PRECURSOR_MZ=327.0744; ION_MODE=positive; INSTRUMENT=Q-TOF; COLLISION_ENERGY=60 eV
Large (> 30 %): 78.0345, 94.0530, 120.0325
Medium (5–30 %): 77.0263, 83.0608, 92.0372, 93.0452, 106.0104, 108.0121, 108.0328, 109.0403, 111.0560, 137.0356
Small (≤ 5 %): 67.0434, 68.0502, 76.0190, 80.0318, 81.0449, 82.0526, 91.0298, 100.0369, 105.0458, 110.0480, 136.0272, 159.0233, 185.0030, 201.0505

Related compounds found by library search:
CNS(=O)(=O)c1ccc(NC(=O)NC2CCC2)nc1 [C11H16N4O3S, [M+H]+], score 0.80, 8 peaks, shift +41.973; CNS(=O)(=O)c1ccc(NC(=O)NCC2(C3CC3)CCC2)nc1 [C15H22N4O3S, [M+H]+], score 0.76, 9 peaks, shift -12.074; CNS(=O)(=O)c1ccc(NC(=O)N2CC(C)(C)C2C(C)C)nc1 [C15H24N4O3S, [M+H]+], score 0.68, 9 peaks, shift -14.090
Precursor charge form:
[M+H]+
Elemental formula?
C10H13F3N4O3S
Translate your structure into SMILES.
S(=O)(=O)(c1ccc(NC(=O)NCC(F)(F)F)nc1)N(C)C
